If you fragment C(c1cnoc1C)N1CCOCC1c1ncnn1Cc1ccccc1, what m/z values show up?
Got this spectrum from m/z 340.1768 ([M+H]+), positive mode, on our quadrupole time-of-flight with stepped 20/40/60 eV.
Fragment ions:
#mass/charge	norm. int.	ion
68.0504	3	C4H6N+
86.0610	35	C4H8NO+
91.0547	38	C7H7+
96.0450	29	C5H6NO+
160.0878	57	C9H10N3+
181.0979	100	C9H13N2O2+
245.1408	2	C13H17N4O+
255.1248	4	C14H15N4O+
340.1774	3	C18H22N5O2+
CCS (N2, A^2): 176.1
